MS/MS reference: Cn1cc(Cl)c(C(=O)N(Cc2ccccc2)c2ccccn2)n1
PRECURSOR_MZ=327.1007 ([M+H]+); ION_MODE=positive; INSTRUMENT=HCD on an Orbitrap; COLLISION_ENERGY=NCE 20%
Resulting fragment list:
Dominant (over 30%) at m/z 91.0537,327.1006.
Intermediate (5 to 30%) at m/z 143.0002,309.0901.
Minor (up to 5%) at m/z 121.0391,207.0679.
